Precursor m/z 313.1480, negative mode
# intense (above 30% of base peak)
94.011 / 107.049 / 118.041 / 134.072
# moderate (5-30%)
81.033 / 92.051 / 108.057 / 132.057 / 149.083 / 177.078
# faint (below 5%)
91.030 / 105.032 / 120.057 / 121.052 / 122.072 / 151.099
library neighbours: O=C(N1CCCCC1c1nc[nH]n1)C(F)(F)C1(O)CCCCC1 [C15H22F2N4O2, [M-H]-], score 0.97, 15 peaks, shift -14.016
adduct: [M-H]-
neutral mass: 314.1554
candidate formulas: C14H20F2N4O2 (-0.5 ppm), C17H22N4S (-4.0 ppm), C14H25F3O2S (+8.1 ppm), C12H22N6O2S (+8.9 ppm); 34 CHNOPSFCl formulas within 10 ppm
formula: C14H20F2N4O2
fragments: 134.072 C7H8N3-; 118.041 C6H4N3-; 94.011 C2H2F2NO-
smiles: O=C(N1CCCCC1c1nc[nH]n1)C(F)(F)C1(O)CCCC1
instrument: Bruker timsTOF Pro 2
collision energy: 60 eV
ccs: 166.2
